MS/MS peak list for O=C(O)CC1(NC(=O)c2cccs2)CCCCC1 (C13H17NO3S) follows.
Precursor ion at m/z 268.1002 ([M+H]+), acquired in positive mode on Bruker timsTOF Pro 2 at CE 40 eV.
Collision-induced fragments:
79.0547:4% C6H7+;81.0704:14% C6H9+;85.0113:16% C4H5S+;95.0862:14% C7H11+;105.0703:4% C8H9+;110.9905:100% C5H3OS+;123.0811:11% C8H11O+;128.0172:37% C5H6NOS+
